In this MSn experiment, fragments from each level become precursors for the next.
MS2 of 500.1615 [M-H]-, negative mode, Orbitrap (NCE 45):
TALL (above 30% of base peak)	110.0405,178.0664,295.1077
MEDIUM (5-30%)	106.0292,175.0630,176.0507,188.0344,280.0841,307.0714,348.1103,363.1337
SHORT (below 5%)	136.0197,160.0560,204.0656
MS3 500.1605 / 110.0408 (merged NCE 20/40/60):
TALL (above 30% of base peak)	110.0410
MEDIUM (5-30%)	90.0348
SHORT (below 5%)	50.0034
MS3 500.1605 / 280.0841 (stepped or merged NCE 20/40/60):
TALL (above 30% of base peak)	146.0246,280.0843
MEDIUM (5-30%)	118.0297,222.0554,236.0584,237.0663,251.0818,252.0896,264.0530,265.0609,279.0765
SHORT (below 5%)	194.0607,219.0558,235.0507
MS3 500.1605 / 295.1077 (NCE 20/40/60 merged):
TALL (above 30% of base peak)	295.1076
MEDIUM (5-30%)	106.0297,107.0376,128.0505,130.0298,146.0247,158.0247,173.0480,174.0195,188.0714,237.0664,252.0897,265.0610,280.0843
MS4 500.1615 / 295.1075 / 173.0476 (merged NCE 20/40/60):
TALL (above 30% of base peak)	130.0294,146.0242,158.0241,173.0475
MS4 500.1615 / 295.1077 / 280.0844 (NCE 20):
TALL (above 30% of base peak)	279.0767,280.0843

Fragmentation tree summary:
C28H23FN3O5-, minus C22H18N2O5 gives C6H5FN-
C28H23FN3O5-, minus C12H11FNO2 gives C16H12N2O3-
C28H23FN3O5-, minus C11H8FNO2 gives C17H15N2O3-, minus C7H8NO gives C10H7NO2-
C28H23FN3O5-, minus C11H8FNO2 gives C17H15N2O3-, minus CH3 gives C16H12N2O3-
1. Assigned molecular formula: C28H24FN3O5
2. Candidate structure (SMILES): COc1cc2nccc(Oc3ccc(NC(=O)C4(C(=O)Nc5ccc(F)cc5)CC4)cc3)c2cc1OC
3. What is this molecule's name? Cabozantinib
